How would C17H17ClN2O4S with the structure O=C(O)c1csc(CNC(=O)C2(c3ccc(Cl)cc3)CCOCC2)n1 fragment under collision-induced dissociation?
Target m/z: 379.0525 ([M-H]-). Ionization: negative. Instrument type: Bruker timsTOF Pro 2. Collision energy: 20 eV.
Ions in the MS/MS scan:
mz = [223.0109,294.0354,335.0629,379.0537]
I = [0.14,0.35,1.00,0.14]
ion = ["","","C16H16ClN2O2S-","C17H16ClN2O4S-"]
